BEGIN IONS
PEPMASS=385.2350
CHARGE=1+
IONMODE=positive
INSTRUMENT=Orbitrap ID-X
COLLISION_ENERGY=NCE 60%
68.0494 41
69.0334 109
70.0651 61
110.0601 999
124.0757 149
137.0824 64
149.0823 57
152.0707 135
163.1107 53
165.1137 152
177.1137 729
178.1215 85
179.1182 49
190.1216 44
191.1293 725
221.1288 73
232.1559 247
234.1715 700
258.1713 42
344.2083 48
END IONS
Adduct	[M+H]+
Candidate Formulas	C17H37O7P (+0.1 ppm), C17H37FN2O2S2 (-0.8 ppm), C20H28N6O2 (+0.9 ppm), C17H32ClF3N4 (+2.5 ppm), C17H34F2N2O3S (+5.0 ppm); 26 CHNOPSFCl formulas within 5 ppm
Formula	C20H28N6O2
Groups	amide, piperazine
Name	3-(3,5-DIMETHYL-1,2-OXAZOL-4-YL)-1-(4-{2-ETHYL-2H,3H-IMIDAZO[1,2-C]PYRIMIDIN-7-YL}PIPERAZIN-1-YL)PROPAN-1-ONE
Smiles	CCC1CN2C=NC(N3CCN(C(=O)CCc4c(C)noc4C)CC3)=CC2=N1
